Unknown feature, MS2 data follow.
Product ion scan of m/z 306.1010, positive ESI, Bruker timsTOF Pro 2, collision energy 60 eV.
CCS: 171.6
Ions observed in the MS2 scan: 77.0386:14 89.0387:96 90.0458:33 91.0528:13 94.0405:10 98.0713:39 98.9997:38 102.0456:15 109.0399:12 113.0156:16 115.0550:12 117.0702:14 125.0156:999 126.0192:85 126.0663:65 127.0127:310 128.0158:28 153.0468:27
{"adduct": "[M+H]+", "formula": "C15H16ClN3O2", "smiles": "Cn1ccnc(NC(=O)C(C)(C)c2cccc(Cl)c2)c1=O"}
